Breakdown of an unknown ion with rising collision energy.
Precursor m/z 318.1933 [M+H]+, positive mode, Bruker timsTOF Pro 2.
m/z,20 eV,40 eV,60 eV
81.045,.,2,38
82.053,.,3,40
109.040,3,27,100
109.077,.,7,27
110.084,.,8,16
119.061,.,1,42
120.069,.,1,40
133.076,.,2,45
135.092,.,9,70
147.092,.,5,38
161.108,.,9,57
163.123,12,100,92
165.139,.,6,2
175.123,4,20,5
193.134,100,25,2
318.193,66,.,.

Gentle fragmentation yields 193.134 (C11H17N2O+) as the main ion, while stronger fragmentation makes 109.040 (C5H5N2O+) the main ion.
1. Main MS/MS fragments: 193.134 C11H17N2O+; 175.123 C11H15N2+; 163.123 C10H15N2+; 161.108 C10H13N2+; 147.092 C9H11N2+; 135.092 C8H11N2+; 133.076 C8H9N2+; 120.069 C7H8N2+
2. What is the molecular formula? C16H23N5O2
3. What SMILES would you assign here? C(NC(=O)c1cnn(C)c1)(c1nccn1CC)C1CCOCC1
